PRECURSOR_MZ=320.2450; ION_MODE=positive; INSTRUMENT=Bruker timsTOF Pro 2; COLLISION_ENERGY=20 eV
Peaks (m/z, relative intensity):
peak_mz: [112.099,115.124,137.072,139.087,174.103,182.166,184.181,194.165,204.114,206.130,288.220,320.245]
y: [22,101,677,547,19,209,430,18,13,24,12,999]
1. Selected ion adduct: [M+H]+
2. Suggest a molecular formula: C17H29N5O
3. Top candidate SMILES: CCN1CCN(C2CCN(Cc3cnc(OC)nc3C)C2)CC1
